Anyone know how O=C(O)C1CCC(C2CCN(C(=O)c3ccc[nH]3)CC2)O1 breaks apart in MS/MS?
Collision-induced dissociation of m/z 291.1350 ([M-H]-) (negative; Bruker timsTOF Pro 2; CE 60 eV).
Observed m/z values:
85.030 6
109.040 5
123.081 2
152.107 14
198.114 100
199.124 3
Collision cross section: 166.3
